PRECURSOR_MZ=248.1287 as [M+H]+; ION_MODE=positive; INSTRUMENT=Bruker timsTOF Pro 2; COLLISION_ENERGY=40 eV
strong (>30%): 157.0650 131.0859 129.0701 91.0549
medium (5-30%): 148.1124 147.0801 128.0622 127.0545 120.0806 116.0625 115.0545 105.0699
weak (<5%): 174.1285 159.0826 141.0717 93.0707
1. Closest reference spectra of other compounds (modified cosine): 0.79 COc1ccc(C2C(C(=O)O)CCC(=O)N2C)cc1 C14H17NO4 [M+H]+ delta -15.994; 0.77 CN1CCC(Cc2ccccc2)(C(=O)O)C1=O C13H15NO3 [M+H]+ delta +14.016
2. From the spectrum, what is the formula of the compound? C14H17NO3
3. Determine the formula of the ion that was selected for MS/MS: C14H18NO3+
4. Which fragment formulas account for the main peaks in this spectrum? 157.0650 C11H9O+; 148.1124 C10H14N+; 131.0859 C10H11+; 129.0701 C10H9+; 128.0622 C10H8+; 116.0625 C9H8+; 115.0545 C9H7+; 91.0549 C7H7+
5. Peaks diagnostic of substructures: 91.0549 = benzyl/tropylium
6. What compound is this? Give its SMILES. CCN1C(=O)CC(C(=O)O)C1c1cccc(C)c1
